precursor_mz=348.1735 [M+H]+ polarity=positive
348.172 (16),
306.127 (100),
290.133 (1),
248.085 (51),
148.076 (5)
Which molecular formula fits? C18H25N3O2S
What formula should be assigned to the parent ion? C18H26N3O2S+
Note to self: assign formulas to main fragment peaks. 306.127 C15H20N3O2S+, 248.085 C12H14N3OS+
Structure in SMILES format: CC(C)Sc1nc(N2CCOCC2)c2c(c1C#N)CC(C)(C)OC2
MS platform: Orbitrap ID-X
Which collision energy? 30% (normalized)
